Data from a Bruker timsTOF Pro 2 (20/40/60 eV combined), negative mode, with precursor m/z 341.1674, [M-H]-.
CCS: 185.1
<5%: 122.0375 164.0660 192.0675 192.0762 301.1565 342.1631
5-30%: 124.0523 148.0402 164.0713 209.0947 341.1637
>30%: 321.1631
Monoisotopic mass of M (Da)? 342.1755
Identify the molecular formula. C17H24F2N2O3
Which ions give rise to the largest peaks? 321.1631 C17H22FN2O3-, 301.1565 C17H21N2O3-, 209.0947 C10H13N2O3-, 192.0675 C10H10NO3-, 164.0713 C9H10NO2-, 148.0402 C8H6NO2-, 124.0523 C7H8O2-
Translate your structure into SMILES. COc1ccc(CNC(=O)NCC2CCC(F)(F)CC2)cc1OC
